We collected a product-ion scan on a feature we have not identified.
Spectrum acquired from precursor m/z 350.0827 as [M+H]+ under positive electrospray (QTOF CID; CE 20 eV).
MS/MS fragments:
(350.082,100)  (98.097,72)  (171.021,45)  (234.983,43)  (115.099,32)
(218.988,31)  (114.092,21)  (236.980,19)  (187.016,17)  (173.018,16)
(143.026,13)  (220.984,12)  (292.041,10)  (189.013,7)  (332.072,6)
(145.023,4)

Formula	C14H20ClNO5S
Name	4-(4-chloro-2,5-dimethoxybenzenesulfonyl)-2,6-dimethylmorpholine
Smiles	COc1cc(S(=O)(=O)N2CC(C)OC(C)C2)c(OC)cc1Cl
